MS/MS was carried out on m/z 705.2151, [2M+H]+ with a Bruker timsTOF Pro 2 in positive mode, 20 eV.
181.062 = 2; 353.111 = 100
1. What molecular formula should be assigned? C17H15F3N2O3
2. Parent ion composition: C34H31F6N4O6+
